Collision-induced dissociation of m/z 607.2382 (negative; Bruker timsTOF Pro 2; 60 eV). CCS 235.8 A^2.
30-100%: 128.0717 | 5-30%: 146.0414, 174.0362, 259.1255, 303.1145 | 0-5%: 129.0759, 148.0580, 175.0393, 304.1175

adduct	[2M-H]-
formula	C16H17FN2O3
fragments	303.1145 C16H16FN2O3-; 174.0362 C10H5FNO-; 128.0717 C6H10NO2-
smiles	CC1(C(=O)O)CCN(C(=O)Cc2c[nH]c3cc(F)ccc23)C1
